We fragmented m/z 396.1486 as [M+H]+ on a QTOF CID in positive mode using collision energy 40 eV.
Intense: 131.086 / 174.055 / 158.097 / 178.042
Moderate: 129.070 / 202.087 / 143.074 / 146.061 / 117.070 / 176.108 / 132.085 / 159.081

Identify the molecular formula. C22H22ClN3O2
Which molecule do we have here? N-[2-(6-chloro-1H-indol-3-yl)ethyl]-3H-spiro[2-benzofuran-1,3'-pyrrolidine]-1'-carboxamide
Give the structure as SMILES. O=C(NCCc1c[nH]c2cc(Cl)ccc12)N1CCC2(C1)OCc1ccccc12
